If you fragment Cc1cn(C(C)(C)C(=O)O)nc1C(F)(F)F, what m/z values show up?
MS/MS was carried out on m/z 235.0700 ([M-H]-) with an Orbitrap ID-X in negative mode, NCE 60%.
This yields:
68.995 : 100 CF3-, 80.050 : 5, 81.014 : 2, 109.020 : 7 C5H2FN2-, 129.026 : 11 C5H3F2N2-, 149.032 : 9 C5H4F3N2-
